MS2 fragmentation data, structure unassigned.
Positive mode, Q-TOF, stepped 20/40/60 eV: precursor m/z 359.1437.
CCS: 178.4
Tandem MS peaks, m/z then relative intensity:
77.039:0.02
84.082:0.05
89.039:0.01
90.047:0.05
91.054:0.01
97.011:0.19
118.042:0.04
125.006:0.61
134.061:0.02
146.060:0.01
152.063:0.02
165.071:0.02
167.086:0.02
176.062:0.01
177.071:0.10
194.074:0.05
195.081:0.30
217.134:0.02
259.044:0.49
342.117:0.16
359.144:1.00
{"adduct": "[M+H]+", "neutral_mass": "358.1351", "precursor_ion": "C19H23N2O3S+", "fragments": "342.117 C19H20NO3S+, 259.044 C14H11O3S+, 125.006 C6H5OS+, 118.042 C8H6O+, 97.011 C5H5S+, 90.047 C7H6+, 84.082 C5H10N+", "neutral_losses": "H3N (ammonia) to 342.117", "diagnostic_ions": "84.082 = tetrahydropyridinium (piperidine type), 77.039 = phenyl", "formula": "C19H22N2O3S", "rdbe": "10", "groups": "amide; primary amine; benzene ring; piperidine", "smiles": "NC1CCCN(C(=O)c2ccccc2CS(=O)(=O)c2ccccc2)C1"}
